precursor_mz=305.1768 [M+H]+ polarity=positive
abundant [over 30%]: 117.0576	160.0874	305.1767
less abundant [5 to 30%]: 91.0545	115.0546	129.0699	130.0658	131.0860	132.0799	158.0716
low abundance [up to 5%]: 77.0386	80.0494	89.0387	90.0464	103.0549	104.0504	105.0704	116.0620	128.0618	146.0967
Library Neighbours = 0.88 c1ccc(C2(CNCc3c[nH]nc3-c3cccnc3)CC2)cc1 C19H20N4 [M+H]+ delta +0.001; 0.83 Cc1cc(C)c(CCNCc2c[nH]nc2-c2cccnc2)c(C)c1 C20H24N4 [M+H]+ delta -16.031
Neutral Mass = 304.1688
Candidate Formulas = C8H23ClF2N8 (-2.3 ppm), C19H20N4 (+2.4 ppm), C15H25FO5 (+3.0 ppm), C16H26F2OS (+7.5 ppm); 20 CHNOPSFCl formulas within 10 ppm
Formula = C19H20N4
Smiles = c1ccc(-c2n[nH]cc2CNC2CCc3ccccc3C2)cn1
Instrument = Bruker timsTOF Pro 2
Collision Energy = 20/40/60 eV combined
Ccs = 167.8
